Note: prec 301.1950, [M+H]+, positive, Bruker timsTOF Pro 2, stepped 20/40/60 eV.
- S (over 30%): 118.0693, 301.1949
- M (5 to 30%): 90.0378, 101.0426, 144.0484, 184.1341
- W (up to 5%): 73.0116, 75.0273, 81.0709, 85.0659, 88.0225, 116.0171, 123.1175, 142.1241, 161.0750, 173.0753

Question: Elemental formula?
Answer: C15H28N2O2S
Question: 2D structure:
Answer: CC(C)C1OCCCC1CNC(=O)N1CCCSCC1
